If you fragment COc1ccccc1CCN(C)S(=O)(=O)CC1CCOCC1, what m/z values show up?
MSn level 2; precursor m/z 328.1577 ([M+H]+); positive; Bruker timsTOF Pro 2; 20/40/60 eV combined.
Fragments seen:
INTENSE (>30%) | 165.038
MODERATE (5-30%) | 90.047 [C7H6+], 91.054 [C7H7+], 107.050 [C7H7O+], 111.026 [C6H7S+], 118.039, 122.020, 181.031 [C9H9O2S+], 222.060 [C11H12NO2S+]
FAINT (<5%) | 264.103
Ion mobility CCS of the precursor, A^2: 184.2
